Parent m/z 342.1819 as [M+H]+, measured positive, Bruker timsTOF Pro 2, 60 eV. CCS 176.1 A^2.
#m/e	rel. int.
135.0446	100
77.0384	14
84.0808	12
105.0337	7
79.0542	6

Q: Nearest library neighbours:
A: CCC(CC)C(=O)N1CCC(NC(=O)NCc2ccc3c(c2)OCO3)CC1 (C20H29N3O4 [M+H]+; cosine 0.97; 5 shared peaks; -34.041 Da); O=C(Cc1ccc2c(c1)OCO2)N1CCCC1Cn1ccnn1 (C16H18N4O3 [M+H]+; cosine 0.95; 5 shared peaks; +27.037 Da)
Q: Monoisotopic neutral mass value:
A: 341.1739
Q: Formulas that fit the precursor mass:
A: C13H29Cl2N5O (-0.9 ppm), C11H25ClFN7O2 (+1.2 ppm), C19H23N3O3 (+2.0 ppm), C14H23F4N3O2 (+5.8 ppm), C17H22F3N3O (+9.2 ppm); 42 CHNOPSFCl formulas within 10 ppm
Q: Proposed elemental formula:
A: C19H23N3O3
Q: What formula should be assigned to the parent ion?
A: C19H24N3O3+
Q: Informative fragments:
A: 135.0446 = methylenedioxybenzyl or methoxybenzoyl; 77.0384 = phenyl
Q: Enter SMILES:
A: Cc1cnn(CC2CCCN2C(=O)CCc2ccc3c(c2)OCO3)c1
Q: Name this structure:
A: 3-(1,3-dioxaindan-5-yl)-1-{2-[(4-methyl-1H-pyrazol-1-yl)methyl]pyrrolidin-1-yl}propan-1-one
